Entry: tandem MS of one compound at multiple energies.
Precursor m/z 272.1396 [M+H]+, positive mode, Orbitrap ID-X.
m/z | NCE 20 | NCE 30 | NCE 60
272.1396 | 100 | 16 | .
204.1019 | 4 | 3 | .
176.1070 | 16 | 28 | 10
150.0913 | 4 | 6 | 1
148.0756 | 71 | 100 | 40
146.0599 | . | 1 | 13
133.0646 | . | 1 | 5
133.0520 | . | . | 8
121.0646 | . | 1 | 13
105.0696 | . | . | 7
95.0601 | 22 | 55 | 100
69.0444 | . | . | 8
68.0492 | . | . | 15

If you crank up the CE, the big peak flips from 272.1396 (C15H18N3O2+) to 95.0601 (C5H7N2+).
FRAGMENTS	176.1070 C11H14NO+, 148.0756 C9H10NO+, 146.0599 C9H8NO+, 121.0646 C8H9O+, 95.0601 C5H7N2+, 68.0492 C4H6N+
FORMULA	C15H17N3O2
SMILES	CC(C(=O)N1CCc2ccc(O)cc2C1)n1cccn1
